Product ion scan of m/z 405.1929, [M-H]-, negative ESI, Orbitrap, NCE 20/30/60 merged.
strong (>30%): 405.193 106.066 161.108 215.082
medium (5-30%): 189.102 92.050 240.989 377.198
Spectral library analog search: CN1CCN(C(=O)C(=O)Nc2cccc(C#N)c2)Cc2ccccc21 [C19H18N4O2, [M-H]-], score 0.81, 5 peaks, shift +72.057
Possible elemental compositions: C23H26N4O3 (-0.8 ppm), C17H27N8O2P (+1.8 ppm), C18H35ClF3O2P (-3.3 ppm), C18H34F4OS2 (+3.6 ppm); 48 CHNOPSFCl formulas within 5 ppm
Proposed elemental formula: C23H26N4O3
What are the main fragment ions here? 215.082 C12H11N2O2-; 189.102 C11H13N2O-; 161.108 C10H13N2-; 106.066 C7H8N-; 92.050 C6H6N-
Inferred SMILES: O=C(Nc1ccc(C(=O)N2CCCC2)cc1)C(=O)N1CCN(c2ccccc2)CC1
